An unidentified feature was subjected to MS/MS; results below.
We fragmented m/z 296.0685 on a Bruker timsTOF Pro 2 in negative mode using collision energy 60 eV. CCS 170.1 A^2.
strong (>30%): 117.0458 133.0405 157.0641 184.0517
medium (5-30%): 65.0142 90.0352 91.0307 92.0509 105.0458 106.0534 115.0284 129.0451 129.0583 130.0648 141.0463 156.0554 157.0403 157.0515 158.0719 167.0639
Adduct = [M-H]-
Formula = C15H11N3O4
Smiles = O=C(Nc1ccc(-n2ccc(C(=O)O)n2)cc1)c1ccoc1
